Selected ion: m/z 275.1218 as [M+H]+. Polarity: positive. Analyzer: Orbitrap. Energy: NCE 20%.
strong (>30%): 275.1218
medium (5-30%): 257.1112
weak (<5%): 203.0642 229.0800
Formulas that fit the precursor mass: C11H21ClF2O3 (-0.7 ppm), C15H18N2OS (+2.0 ppm), C14H20ClFO2 (+3.4 ppm); 13 CHNOPSFCl formulas within 5 ppm
What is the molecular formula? C15H18N2OS
Give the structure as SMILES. OC1CCCN(c2ncc(-c3ccccc3)s2)CC1
